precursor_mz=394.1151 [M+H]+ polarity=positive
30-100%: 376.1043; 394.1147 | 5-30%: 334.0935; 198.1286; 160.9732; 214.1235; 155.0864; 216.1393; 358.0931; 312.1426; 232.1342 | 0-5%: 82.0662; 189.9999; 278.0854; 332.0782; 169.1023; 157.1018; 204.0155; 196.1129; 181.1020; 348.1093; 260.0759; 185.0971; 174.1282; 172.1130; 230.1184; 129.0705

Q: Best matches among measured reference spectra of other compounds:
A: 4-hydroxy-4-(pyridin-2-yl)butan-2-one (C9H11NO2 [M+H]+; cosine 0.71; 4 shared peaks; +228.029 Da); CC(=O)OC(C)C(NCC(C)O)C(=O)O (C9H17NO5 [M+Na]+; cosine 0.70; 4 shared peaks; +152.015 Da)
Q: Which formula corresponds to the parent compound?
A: C19H23NO4S2
Q: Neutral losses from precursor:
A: H2O (water) to 376.1043, C2H4O2 (acetic acid) to 334.0935
Q: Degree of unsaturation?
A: 9
Q: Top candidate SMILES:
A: c1(C)ccsc1S(=O)(=O)N1CCC(C(CC(=O)O)c2ccccc2)CC1
Q: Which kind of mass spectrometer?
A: Bruker timsTOF Pro 2
Q: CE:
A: 20 eV
Q: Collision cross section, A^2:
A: 188.0
